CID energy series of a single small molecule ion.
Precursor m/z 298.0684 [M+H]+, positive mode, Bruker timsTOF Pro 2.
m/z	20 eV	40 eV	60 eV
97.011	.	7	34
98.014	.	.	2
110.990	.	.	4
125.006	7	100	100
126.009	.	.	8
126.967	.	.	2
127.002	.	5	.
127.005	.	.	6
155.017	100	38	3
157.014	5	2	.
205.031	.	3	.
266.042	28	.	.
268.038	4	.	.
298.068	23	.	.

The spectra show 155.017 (C7H7O2S+) as the strongest signal at low energy, with 125.006 (C6H5OS+) taking its place at high energy.
Assign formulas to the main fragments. 266.042 C11H12N3OS2+; 155.017 C7H7O2S+; 125.006 C6H5OS+; 97.011 C5H5S+. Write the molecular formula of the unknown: C12H15N3O2S2. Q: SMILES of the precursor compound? [nH]1c(CCC)nnc1SCc1ccsc1C(=O)OC.
